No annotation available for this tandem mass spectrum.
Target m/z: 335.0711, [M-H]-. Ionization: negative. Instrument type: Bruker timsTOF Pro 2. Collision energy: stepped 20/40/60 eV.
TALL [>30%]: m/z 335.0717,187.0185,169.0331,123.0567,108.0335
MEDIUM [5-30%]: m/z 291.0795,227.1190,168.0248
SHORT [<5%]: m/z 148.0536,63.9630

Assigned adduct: [M-H]-. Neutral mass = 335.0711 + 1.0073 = 336.0784 Da.
102 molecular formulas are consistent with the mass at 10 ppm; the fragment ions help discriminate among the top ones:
C13H10F2N6O3 +0.4 ppm, 95%
C15H16N2O5S +1.1 ppm, 100%
C13H18F2N2O2S2 +1.8 ppm, 94%
C10H11F3N6O4 -3.0 ppm, 91%
C13H10F2N6O3 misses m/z 63.9630; C15H16N2O5S gets it as O2S-.
We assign C15H16N2O5S, which fits the MS/MS peaks best (+1.1 ppm; RDBE = 9).
Identify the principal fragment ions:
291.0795 C14H15N2O3S-, loss of carbon dioxide (CO2)
187.0185 C6H7N2O3S-, loss of C9H8O2
169.0331 C8H9O2S-, loss of C7H6N2O3
168.0248 C8H8O2S-, loss of C7H7N2O3
123.0567 C6H7N2O-, loss of C9H8O4S
108.0335 C5H4N2O-, loss of C10H11O4S
63.9630 O2S-, loss of C15H15N2O3
Annotated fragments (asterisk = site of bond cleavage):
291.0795 *c1cc(S(=O)(=O)Nc2ccc(=O)n(C)c2)c(C)cc1C
187.0185 *S(=O)(=O)Nc1ccc(=O)n(C)c1
169.0331 *c1cc(S(*)(=O)=O)c(C)cc1C
168.0248 *c1cc(S(*)(=O)=O)c(C)cc1C
It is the C15H16N2O5S compound drawn as Cc1cc(C)c(S(=O)(=O)Nc2ccc(=O)n(C)c2)cc1C(=O)O.
